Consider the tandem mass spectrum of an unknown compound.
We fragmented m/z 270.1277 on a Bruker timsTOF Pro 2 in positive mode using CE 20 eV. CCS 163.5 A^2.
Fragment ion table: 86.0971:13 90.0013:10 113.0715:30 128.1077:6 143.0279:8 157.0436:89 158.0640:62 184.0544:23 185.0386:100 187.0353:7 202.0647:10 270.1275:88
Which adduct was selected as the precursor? [M+H]+
What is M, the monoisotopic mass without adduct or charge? 269.1198
Formula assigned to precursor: C12H20N3O2S+
Main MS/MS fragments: 185.0386 C7H9N2O2S+, 184.0544 C7H10N3OS+, 158.0640 C7H12NOS+, 157.0436 C6H9N2OS+, 113.0715 C5H9N2O+
Formula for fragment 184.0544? C7H10N3OS+
Precursor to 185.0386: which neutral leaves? C5H11N
What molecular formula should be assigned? C12H19N3O2S
Count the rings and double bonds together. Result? 5
Groups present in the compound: amide, thioether
Compound: N-cyclopentyl-2-{[1-(3-methyl-1,2,4-oxadiazol-5-yl)ethyl]sulfanyl}acetamide
Output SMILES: Cc1noc(C(C)SCC(=O)NC2CCCC2)n1
